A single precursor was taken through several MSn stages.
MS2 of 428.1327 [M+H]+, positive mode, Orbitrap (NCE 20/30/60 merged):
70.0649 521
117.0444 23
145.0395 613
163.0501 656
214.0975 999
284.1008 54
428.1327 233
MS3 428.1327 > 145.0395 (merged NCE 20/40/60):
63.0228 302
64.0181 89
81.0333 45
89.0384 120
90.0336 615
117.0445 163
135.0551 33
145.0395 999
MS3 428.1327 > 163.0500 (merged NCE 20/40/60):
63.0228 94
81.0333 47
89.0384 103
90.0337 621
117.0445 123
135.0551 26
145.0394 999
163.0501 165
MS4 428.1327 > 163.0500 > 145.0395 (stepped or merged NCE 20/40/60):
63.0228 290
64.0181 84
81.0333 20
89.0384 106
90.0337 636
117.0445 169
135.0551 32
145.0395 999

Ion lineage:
C21H17F3N5O2+ -(C13H12F3N3O)-> C8H5N2O+
1. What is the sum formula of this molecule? C21H16F3N5O2
2. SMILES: O=C(c1n[nH]c2ccccc12)N1CCCC1c1nc(-c2cccc(C(F)(F)F)c2)no1
3. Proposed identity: 3-(2-{3-[3-(TRIFLUOROMETHYL)PHENYL]-1,2,4-OXADIAZOL-5-YL}PYRROLIDINE-1-CARBONYL)-1H-INDAZOLE
